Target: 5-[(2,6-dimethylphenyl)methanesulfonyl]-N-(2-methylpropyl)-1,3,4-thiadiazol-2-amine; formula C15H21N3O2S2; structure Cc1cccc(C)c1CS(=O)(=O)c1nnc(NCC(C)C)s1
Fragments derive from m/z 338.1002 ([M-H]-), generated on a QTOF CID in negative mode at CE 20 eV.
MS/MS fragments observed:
mz,intensity,formula
63.963,9,O2S-
97.078,6,
119.087,7,C9H11-
183.049,100,C9H11O2S-
338.102,9,C15H20N3O2S2-
